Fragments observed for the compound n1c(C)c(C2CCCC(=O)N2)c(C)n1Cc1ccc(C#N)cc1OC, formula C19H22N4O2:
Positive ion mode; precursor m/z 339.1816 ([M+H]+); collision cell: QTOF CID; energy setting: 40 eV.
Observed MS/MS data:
strong (>30%): 116.0499 [C8H6N+] 146.0607 [C9H8NO+]
medium (5-30%): 89.0387 [C7H5+] 118.0656 [C8H8N+] 144.0548 [C8H6N3+]
weak (<5%): 91.0544 [C7H7+]
